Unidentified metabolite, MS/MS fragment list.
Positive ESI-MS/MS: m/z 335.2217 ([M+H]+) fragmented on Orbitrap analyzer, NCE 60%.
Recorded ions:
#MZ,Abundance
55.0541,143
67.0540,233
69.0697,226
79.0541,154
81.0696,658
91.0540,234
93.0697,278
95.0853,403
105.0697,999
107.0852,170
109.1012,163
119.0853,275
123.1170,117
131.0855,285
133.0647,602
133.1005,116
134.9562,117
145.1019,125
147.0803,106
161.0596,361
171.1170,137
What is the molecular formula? C20H30O4. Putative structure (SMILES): CC1C2=CC(=O)OC2(O)CC2C1CCC1C(C)(C)CCC(O)C21C.
